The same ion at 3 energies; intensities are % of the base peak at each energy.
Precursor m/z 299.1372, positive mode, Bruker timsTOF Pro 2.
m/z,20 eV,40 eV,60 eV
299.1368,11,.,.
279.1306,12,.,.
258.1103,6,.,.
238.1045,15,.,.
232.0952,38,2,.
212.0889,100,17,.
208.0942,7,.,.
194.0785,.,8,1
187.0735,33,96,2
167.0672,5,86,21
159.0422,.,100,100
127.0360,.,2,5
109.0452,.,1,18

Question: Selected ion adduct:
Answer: [M+H]+
Question: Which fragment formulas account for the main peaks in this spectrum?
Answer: 279.1306 C15H17F2N2O+; 238.1045 C13H14F2NO+; 232.0952 C11H13F3NO+; 212.0889 C11H12F2NO+; 187.0735 C10H10F3+; 167.0672 C10H9F2+; 109.0452 C7H6F+
Question: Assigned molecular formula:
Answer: C15H17F3N2O
Question: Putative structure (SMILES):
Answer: CC(CC#N)NC(=O)C(C)(C)c1cccc(C(F)(F)F)c1
